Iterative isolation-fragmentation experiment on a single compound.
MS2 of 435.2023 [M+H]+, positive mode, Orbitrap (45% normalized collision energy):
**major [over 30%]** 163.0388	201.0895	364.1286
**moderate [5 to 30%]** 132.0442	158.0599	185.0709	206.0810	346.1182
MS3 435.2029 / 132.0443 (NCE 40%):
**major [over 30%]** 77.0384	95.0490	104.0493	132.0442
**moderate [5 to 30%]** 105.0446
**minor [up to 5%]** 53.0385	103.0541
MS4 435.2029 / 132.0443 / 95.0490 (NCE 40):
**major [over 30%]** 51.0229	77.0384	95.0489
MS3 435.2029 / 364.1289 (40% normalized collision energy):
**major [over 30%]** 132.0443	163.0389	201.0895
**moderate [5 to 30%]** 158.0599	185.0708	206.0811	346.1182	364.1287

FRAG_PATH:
C24H27N4O4+, minus C16H21N3O3 gives C8H6NO+
C24H27N4O4+, minus C4H9N gives C20H18N3O4+
formula: C24H26N4O4
smiles: COC(=O)c1ccc(C(=O)NCc2nn(CCN3CCCC3)c(=O)c3ccccc23)cc1
